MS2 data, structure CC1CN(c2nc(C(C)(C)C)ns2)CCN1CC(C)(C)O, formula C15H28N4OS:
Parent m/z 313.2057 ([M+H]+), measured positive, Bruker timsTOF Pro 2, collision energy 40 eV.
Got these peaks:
295.195, 18% | 224.122, 43% | 198.106, 26% | 184.091, 25% | 180.150, 8% | 163.076, 14% | 154.098, 23% | 141.049, 85% | 137.071, 7% | 114.037, 9% | 112.113, 14% | 109.076, 100% | 98.097, 42% | 88.021, 9% | 81.070, 7% | 73.011, 9%
CCS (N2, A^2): 184.1
